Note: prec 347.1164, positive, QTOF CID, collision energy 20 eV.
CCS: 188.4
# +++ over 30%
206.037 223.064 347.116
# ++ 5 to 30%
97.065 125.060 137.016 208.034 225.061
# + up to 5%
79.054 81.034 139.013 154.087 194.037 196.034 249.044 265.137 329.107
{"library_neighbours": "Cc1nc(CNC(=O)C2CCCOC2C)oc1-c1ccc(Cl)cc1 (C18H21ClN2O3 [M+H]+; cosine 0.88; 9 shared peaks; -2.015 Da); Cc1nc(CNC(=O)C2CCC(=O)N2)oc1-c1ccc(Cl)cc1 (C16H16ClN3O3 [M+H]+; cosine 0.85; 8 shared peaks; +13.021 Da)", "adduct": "[M+H]+", "candidate_formulas": "C15H22O7S (+1.4 ppm), C18H19ClN2O3 (+2.0 ppm), C24H14N2O (-4.3 ppm), C10H20F2N4O5S (-9.0 ppm); 92 CHNOPSFCl formulas within 10 ppm", "formula": "C18H19ClN2O3", "groups": "amide, benzene ring, aryl chloride", "smiles": "Cc1nc(CNC(=O)C2CC3CCC2O3)oc1-c1ccc(Cl)cc1"}
